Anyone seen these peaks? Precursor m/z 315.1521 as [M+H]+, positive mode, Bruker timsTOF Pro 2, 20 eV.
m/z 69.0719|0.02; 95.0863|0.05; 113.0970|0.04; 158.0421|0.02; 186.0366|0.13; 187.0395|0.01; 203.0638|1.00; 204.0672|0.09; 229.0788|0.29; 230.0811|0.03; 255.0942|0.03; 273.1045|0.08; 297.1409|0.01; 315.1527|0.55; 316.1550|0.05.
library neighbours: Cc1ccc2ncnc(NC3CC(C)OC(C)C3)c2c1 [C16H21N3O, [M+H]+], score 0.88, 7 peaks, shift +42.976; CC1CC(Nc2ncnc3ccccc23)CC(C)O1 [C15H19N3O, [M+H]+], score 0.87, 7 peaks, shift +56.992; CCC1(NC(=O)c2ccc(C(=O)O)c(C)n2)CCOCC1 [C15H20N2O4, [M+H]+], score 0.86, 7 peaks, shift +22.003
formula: C15H20F2N2O3
fragments: 273.1045 C12H15F2N2O3+, 229.0788 C10H11F2N2O2+, 203.0638 C8H9F2N2O2+, 186.0366 C8H6F2NO2+, 113.0970 C7H13O+, 95.0863 C7H11+
smiles: CC1CC(NC(=O)c2cccc(OCC(F)F)n2)CC(C)O1
